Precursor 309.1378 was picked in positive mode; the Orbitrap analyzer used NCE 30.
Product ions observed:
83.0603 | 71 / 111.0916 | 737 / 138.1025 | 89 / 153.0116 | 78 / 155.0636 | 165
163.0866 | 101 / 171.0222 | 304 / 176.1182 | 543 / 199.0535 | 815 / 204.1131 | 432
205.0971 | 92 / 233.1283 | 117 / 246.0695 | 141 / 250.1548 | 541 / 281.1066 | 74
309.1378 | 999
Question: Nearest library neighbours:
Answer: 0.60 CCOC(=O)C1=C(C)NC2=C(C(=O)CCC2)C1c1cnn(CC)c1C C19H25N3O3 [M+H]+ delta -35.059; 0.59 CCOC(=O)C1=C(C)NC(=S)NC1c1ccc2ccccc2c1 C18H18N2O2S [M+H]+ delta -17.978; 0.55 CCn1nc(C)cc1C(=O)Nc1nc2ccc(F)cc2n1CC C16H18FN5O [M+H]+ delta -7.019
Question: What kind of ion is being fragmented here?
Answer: [M+H]+
Question: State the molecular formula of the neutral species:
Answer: C14H20N4O2S
Question: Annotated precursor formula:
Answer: C14H21N4O2S+
Question: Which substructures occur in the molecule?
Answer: ester, pyrazole
Question: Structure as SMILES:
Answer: CCOC(=O)C1=C(C)NC(=S)NC1c1cn(CC)nc1C
